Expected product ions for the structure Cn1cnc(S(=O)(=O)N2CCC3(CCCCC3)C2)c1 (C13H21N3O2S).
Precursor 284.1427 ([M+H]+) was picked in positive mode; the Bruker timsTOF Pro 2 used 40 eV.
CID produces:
INTENSE at m/z 138.1285 [C9H16N+], 145.0073 [C4H5N2O2S+].
MODERATE at m/z 79.0542 [C6H7+], 81.0448 [C4H5N2+], 81.0701 [C6H9+], 95.0862 [C7H11+], 147.0034, 162.0340, 174.0342.
FAINT at m/z 67.0545 [C5H7+], 96.0830 [C6H10N+], 97.0405, 101.0175 [C3H5N2S+], 109.1020 [C8H13+], 110.0966 [C7H12N+], 111.1045 [C7H13N+], 129.0118 [C4H5N2OS+], 284.1426 [C13H22N3O2S+].
Collision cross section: 169.2
